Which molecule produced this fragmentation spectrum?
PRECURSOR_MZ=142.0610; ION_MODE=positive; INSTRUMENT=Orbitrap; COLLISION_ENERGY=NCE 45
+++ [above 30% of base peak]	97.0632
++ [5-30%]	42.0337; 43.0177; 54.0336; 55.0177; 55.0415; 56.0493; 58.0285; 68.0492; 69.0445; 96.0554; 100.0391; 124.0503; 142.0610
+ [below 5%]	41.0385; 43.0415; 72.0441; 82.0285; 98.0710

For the [M+H]+ case the neutral comes to 142.0610 - 1.0073 = 141.0537 Da.
Restricting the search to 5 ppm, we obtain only C5H7N3O2 (deviation -0.7 ppm, RDBE 4).
Peak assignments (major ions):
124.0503 C5H6N3O+, loss of water (H2O)
97.0632 C4H7N3+, loss of CHO2
96.0554 C4H6N3+, loss of formic acid (or H2O + CO) (CH2O2)
43.0177 C2H3O+, loss of C3H5N3O
Record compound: 2-(1-methyl-1H-1,2,3-triazol-5-yl)acetic acid [C5H7N3O2] Cn1nncc1CC(=O)O
